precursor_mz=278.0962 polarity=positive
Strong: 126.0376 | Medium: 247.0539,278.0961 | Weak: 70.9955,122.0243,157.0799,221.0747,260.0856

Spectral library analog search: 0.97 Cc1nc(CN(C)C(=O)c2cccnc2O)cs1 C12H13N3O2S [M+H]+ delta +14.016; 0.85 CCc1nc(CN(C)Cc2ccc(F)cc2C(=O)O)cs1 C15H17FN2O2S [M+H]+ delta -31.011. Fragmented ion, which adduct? [M+H]+. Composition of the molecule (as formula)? C13H15N3O2S. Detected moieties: amide, pyridine, thiazole. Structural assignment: N(C)(Cc1csc(CC)n1)C(=O)c1cccnc1O. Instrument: Bruker timsTOF Pro 2. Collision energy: 20 eV. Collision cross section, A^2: 158.8.
